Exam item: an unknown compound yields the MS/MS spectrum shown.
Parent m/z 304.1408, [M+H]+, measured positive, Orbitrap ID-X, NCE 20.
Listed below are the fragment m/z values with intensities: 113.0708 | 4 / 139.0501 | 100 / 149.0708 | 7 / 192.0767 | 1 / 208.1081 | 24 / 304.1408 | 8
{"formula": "C14H17N5O3", "groups": "amide, methoxy, pyrrolidine, pyrazole", "smiles": "COc1nn(C)cc1C(=O)N1CCC(Oc2cccnn2)C1"}
